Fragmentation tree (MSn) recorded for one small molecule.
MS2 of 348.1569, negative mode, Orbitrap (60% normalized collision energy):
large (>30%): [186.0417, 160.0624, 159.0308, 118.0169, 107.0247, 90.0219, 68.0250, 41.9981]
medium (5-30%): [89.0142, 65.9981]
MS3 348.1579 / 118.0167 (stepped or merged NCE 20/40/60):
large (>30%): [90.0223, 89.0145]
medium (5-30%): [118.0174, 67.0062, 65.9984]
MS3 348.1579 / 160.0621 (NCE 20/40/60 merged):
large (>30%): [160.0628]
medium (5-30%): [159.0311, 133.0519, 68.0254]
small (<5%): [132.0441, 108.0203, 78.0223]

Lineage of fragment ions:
C18H18N7O-, minus C11H12N2O gives C7H6N5-
Q: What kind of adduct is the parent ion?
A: [M-H]-
Q: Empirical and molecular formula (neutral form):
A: C18H19N7O
Q: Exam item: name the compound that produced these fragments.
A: 4-(pyridin-3-yl)-N-[6-(2H-1,2,3-triazol-2-yl)pyridin-3-yl]piperidine-1-carboxamide
Q: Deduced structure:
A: O=C(Nc1ccc(-n2nccn2)nc1)N1CCC(c2cccnc2)CC1
